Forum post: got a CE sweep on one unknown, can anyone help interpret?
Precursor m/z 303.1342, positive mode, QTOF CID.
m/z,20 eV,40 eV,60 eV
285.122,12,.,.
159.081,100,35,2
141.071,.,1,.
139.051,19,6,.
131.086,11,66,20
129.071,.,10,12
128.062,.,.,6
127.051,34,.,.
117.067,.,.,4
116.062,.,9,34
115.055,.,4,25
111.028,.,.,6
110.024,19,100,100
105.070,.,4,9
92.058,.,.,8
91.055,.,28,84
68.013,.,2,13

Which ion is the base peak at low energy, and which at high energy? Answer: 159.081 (C11H11O+) and 110.024 (C5H4NO2+), respectively.
adduct	[M+H]+
fragments	285.122 C16H17N2O3+; 159.081 C11H11O+; 139.051 C6H7N2O2+; 131.086 C10H11+; 129.071 C10H9+; 127.051 C5H7N2O2+; 116.062 C9H8+; 115.055 C9H7+
formula	C16H18N2O4
smiles	c1(CC(CNC(=O)c2ncoc2C)C(=O)O)ccccc1C
